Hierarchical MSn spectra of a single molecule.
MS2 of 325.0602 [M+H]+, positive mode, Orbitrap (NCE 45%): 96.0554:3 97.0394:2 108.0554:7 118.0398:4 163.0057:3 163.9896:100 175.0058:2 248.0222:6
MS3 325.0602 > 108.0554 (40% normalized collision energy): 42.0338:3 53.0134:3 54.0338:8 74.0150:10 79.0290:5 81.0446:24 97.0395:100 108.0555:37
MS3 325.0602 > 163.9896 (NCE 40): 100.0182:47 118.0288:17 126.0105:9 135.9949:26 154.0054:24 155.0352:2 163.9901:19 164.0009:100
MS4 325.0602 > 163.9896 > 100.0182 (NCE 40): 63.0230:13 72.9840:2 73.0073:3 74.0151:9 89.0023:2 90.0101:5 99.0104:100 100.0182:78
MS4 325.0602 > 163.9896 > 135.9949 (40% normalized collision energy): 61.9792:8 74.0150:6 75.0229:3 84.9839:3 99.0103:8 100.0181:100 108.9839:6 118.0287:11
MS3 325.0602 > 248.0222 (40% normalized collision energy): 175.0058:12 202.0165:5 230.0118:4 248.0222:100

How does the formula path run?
C15H10ClN6O+ -(C7H7N5)-> C8H3ClNO+ -(CHClO)-> C7H2N+
C15H10ClN6O+ -(C7H7N5)-> C8H3ClNO+ -(CO)-> C7H3ClN+
Formula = C15H9ClN6O
Smiles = N#Cc1ccc(Cl)c(C(=O)Nc2cnn(-c3ncccn3)c2)c1
